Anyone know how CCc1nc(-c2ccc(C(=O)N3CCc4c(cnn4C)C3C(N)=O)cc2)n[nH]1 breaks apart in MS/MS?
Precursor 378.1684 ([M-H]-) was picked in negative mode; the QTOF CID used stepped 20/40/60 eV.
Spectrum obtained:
strong (>30%): 171.081 335.164 378.169
medium (5-30%): 172.087 227.094 333.147
weak (<5%): 157.064 200.083 307.169
CCS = 203.5
